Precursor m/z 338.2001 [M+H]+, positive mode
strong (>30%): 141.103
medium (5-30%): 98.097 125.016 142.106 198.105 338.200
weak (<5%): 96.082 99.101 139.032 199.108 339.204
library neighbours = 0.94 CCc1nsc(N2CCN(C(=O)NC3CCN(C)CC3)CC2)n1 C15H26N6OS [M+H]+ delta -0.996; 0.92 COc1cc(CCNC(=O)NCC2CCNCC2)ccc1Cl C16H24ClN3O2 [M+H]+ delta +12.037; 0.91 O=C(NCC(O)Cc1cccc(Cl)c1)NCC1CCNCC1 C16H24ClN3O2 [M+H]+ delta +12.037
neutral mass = 337.1921
candidate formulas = C18H28ClN3O (+2.2 ppm), C13H25F6N3 (-7.2 ppm), C15H28FNO6 (+8.2 ppm); 25 CHNOPSFCl formulas within 10 ppm
formula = C18H28ClN3O
fragments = 198.105 C11H17ClN+, 141.103 C7H13N2O+, 125.016 C7H6Cl+, 98.097 C6H12N+
diagnostic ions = 125.016 = chlorobenzyl
groups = secondary amine; urea; benzene ring; piperidine; aryl chloride
smiles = CC(C)(CNC(=O)NCC1CCNCC1)Cc1cccc(Cl)c1
instrument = Bruker timsTOF Pro 2
collision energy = stepped 20/40/60 eV
ccs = 181.4
